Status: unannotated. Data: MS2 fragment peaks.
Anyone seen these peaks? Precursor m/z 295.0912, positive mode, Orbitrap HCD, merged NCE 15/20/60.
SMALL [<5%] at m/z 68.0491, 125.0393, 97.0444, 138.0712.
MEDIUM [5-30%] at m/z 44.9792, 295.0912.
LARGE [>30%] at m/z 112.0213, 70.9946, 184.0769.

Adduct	[M+H]+
Neutral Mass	294.0838
Fragments	184.0769 C9H11FNO2+, 112.0213 C5H6NS+, 68.0491 C4H6N+
Formula	C14H15FN2O2S
Smiles	O=C(O)C(c1ccccc1F)N(C)Cc1cnc(C)s1
